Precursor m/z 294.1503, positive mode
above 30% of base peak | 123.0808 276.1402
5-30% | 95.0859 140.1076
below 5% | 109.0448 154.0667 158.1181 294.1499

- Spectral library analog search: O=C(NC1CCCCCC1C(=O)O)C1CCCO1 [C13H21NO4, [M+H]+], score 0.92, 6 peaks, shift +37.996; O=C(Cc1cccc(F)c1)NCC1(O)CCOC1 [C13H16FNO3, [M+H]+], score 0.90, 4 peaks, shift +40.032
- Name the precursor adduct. [M+H]+
- Deduce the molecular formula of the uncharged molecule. C16H20FNO3
- Product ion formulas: 276.1402 C16H19FNO2+, 154.0667 C8H9FNO+, 140.1076 C8H14NO+, 123.0808 C8H11O+, 95.0859 C7H11+
- What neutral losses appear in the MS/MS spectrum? H2O (water) to 276.1402
- Any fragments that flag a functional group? 109.0448 = fluorobenzyl
- Index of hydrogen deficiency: 7
- Library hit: 2-[2-(4-fluorophenyl)acetamido]cycloheptane-1-carboxylic acid
- SMILES: Fc1ccc(CC(=O)NC2CCCCCC2C(=O)O)cc1
- Which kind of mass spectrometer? Bruker timsTOF Pro 2
- Collision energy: 20 eV
- Collision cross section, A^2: 165.8
